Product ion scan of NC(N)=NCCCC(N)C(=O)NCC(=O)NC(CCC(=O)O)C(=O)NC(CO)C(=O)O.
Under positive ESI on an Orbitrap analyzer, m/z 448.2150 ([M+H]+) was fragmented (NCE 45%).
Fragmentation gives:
strong (>30%): 70.0651 [C4H8N+] 169.1086 [C7H13N4O+] 112.0870 [C5H10N3+]
medium (5-30%): 197.1035 [C8H13N4O2+] 154.0975 [C7H12N3O+] 60.0557 [CH6N3+] 155.0815 [C7H11N2O2+] 115.0866 [C5H11N2O+] 140.0819 [C6H10N3O+] 298.1515 [C12H20N5O4+] 157.1085 [C6H13N4O+] 344.1567 [C13H22N5O6+] 180.0771 [C8H10N3O2+] 127.0866 [C6H11N2O+] 71.0491 [C4H7O+] 215.1142 [C8H15N4O3+]
